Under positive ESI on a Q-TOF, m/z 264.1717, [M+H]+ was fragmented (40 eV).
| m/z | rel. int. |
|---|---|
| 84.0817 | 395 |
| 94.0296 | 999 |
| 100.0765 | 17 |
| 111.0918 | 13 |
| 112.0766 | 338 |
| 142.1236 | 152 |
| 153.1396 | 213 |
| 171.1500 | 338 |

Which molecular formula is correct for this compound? C14H21N3O2
What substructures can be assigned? amide; piperidine
SMILES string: c1(C(=O)N2CCCC(C(=O)NCCC)C2)cc[nH]c1
